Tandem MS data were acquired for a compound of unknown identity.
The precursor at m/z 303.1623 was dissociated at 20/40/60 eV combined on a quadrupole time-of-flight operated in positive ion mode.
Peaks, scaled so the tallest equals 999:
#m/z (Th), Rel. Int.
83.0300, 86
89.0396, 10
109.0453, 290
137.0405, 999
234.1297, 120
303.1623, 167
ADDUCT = [M+H]+
FORMULA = C16H19FN4O
GROUPS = amide, benzene ring, piperidine, aryl fluoride
SMILES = Cc1cccc(C(=O)N2CCC(Cn3cncn3)CC2)c1F
NAME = 1-(2-fluoro-3-methylbenzoyl)-4-[(1H-1,2,4-triazol-1-yl)methyl]piperidine
